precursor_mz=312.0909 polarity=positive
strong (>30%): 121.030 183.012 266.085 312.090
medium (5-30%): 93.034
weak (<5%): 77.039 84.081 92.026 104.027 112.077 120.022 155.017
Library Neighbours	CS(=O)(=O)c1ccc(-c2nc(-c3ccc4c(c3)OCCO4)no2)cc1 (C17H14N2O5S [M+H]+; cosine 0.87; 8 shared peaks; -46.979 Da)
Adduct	[M+H]+
Neutral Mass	311.0827
Candidate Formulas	C14H17NO5S (+2.8 ppm), C17H14ClN3O (+3.5 ppm), C7H17F4N5S2 (-8.1 ppm); 52 CHNOPSFCl formulas within 10 ppm
Formula	C14H17NO5S
Neutral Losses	CH2O2 (formic acid (or H2O + CO)) to 266.085
Smiles	CC1(C(=O)O)CCN(C(=O)c2ccc(S(C)(=O)=O)cc2)C1
Instrument	Bruker timsTOF Pro 2
Collision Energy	20/40/60 eV combined
Ccs	175.5
